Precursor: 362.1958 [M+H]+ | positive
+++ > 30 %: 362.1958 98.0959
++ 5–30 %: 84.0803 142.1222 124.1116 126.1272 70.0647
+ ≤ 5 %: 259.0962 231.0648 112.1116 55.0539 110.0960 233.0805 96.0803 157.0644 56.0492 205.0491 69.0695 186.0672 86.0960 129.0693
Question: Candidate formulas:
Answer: C20H27NO5 (-1.1 ppm), C13H24FN7O4 (+3.2 ppm), C15H30F3NO3S (-3.7 ppm), C11H26F3N7OS (+3.8 ppm), C21H23N5O (-4.8 ppm); 22 CHNOPSFCl formulas within 5 ppm
Question: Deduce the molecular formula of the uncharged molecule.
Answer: C20H27NO5
Question: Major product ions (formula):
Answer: 142.1222 C8H16NO+; 98.0959 C6H12N+; 84.0803 C5H10N+
Question: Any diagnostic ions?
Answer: 84.0803 = tetrahydropyridinium (piperidine type)
Question: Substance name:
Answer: Ethyl 4-(2-hydroxy-3-(1-piperidinyl)propoxy)-3-methyl-1-benzofuran-2-carboxylate
Question: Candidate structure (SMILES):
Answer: CCOC(=O)c1oc2cccc(OCC(O)CN3CCCCC3)c2c1C
Question: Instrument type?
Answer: Orbitrap ID-X
Question: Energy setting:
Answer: merged NCE 20/45/60
